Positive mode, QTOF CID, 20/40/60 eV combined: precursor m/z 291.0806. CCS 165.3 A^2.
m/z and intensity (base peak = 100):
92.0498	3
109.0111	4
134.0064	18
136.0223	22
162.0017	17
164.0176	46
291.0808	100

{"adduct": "[M+H]+", "formula": "C14H14N2O3S", "rdbe": "9", "smiles": "O=C(O)C1CCCN(C(=O)c2cnc3ccsc3c2)C1"}
